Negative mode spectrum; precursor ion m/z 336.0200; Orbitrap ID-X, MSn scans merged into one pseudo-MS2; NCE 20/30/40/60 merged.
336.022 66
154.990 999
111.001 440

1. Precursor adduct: [M-H]-
2. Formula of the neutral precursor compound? C16H13Cl2NO3
3. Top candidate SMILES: Cc1ccc(Cl)cc1NC(=O)COC(=O)c1cccc(Cl)c1
4. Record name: 2-[(5-chloro-2-methylphenyl)amino]-2-oxoethyl 3-chlorobenzoate
